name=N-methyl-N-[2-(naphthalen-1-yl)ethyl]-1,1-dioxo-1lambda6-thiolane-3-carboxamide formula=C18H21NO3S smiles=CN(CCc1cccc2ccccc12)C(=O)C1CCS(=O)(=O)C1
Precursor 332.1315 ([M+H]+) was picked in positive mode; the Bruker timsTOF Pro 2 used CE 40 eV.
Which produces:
(155.0861 100) (C12H11+), (153.0703 10) (C12H9+), (154.0773 6) (C12H10+), (129.0705 3) (C10H9+), (129.0009 3) (C5H5O2S+), (115.0547 3)
